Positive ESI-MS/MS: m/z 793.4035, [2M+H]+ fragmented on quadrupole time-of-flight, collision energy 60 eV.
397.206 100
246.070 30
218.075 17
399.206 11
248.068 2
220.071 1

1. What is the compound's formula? C22H28N4OS
2. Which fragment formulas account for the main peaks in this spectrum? 397.206 C22H29N4OS+; 246.070 C12H12N3OS+; 218.075 C11H12N3S+
3. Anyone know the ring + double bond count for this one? 11
4. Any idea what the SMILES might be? Cc1cc2c(N3CCCC3C(=O)N3CC4C5CCC(C5)C4(C)C3)ncnc2s1
